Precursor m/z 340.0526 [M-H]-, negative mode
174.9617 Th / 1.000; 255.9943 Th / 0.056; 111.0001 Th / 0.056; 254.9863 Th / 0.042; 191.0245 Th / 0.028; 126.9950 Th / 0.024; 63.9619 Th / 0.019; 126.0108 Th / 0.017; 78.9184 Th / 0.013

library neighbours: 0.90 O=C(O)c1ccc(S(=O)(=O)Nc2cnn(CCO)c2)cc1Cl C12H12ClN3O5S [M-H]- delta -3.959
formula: C14H16ClN3O3S
groups: sulfonamide; benzene ring; pyrazole; aryl chloride
smiles: O=S(=O)(Nc1cnn(C2CCOCC2)c1)c1cccc(Cl)c1
instrument: Orbitrap ID-X
collision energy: NCE 60%
